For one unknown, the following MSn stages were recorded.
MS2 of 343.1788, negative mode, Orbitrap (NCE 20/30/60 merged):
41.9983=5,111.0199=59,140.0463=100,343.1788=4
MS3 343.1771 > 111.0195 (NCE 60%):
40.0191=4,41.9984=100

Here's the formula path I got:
C18H23N4O3- -(C14H20N2O)-> C4H3N2O2-
By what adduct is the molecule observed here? [M-H]-. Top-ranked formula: C18H24N4O3. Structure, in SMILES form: CCc1ccc(C(NC(=O)N2CC3(C2)NC(=O)NC3=O)C(C)C)cc1.
